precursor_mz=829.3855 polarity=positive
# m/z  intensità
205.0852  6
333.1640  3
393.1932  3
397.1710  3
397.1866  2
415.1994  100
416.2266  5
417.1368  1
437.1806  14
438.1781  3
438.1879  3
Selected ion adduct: [2M+H]+
From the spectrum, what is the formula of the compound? C21H26N4O5
Assigned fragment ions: 205.0852 C12H13O3+
Moieties: amide, benzene ring, morpholine, pyrazole
Proposed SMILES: c1cn(CC(=O)N2CCOCC2)nc1NC(=O)c1cccc(OCC2CCCO2)c1
Instrument: Bruker timsTOF Pro 2
Collision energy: stepped 20/40/60 eV
Collision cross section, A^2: 271.4
